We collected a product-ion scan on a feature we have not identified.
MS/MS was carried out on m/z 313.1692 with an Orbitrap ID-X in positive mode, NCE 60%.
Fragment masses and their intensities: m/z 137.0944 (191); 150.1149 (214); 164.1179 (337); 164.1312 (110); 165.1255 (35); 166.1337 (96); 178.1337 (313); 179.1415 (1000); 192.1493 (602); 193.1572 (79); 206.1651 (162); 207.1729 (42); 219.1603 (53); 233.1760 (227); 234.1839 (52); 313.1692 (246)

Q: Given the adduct [M+H]+, what is the neutral mass? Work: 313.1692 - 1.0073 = 312.1619 Da.
The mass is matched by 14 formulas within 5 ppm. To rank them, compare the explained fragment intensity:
C14H24N4O2S -0.2 ppm, 100%
C12H18F2N8 -1.0 ppm, 91%
C9H19F3N8O -4.7 ppm, 89%
m/z 233.1760 fits C13H21N4+ from C14H24N4O2S but has no sub-formula in C12H18F2N8.
On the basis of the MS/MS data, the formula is C14H24N4O2S (-0.2 ppm; 5 rings and double bonds).
Main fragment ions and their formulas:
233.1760 C13H21N4+, loss of CH4O2S
206.1651 C12H20N3+, loss of C2H5NO2S
192.1493 C11H18N3+, loss of C3H7NO2S
179.1415 C10H17N3+, loss of C4H8NO2S
178.1337 C10H16N3+, loss of C4H9NO2S
166.1337 C9H16N3+, loss of C5H9NO2S
164.1179 C9H14N3+, loss of C5H11NO2S
150.1149 C9H14N2+, loss of C5H11N2O2S
137.0944 C7H11N3+, loss of C7H14NO2S
Structural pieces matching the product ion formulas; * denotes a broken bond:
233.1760 *N1CCN(c2cc(C(C)(C)C)nc(C)n2)CC1
166.1337 *N(*)c1cc(C(C)(C)C)nc(C)n1
164.1179 *N(*)c1cc(C(C)(C)C)nc(C)n1
150.1149 *c1cc(C(C)(C)C)nc(C)n1
The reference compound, Cc1nc(N2CCN(S(C)(=O)=O)CC2)cc(C(C)(C)C)n1, has the formula C14H24N4O2S.
